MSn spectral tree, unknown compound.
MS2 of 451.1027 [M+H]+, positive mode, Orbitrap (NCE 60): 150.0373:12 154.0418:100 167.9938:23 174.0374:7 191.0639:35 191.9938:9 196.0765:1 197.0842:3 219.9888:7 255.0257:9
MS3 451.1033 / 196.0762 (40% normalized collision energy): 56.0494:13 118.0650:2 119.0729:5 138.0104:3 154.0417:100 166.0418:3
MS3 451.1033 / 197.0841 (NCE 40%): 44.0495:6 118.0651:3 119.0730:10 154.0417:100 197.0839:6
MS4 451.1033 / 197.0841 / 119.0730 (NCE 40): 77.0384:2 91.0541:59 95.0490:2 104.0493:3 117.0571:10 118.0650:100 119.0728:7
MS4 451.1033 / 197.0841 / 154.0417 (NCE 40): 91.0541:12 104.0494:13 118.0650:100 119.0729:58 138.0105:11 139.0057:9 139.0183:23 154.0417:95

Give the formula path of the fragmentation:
C20H24ClN4O2S2+, minus C10H10N2O2S2 gives C10H14ClN2+, minus C2H5ClN gives C8H9N+
C20H24ClN4O2S2+, minus C10H10N2O2S2 gives C10H14ClN2+, minus C2H5N gives C8H9ClN+
FORMULA: C20H23ClN4O2S2
CLASS: Diazinanes / Piperazines
NAME: 1-(3-CHLOROPHENYL)-4-{[2,5-DIMETHYL-4-(3-METHYL-1H-PYRAZOL-5-YL)THIOPHEN-3-YL]SULFONYL}PIPERAZINE
SMILES: Cc1cc(-c2c(C)sc(C)c2S(=O)(=O)N2CCN(c3cccc(Cl)c3)CC2)n[nH]1
